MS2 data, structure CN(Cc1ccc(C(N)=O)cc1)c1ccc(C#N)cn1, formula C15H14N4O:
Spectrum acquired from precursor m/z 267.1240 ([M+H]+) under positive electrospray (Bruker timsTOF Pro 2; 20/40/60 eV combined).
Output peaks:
mz:
77.039 79.054 89.039 106.066 134.061 146.072 250.098 267.124
rel_int:
11 8 3 100 76 3 5 8
ann:
[C6H5+] [C6H7+] [C7H5+] [C7H8N+] [C8H8NO+] [C8H8N3+] [C15H12N3O+] [C15H15N4O+]
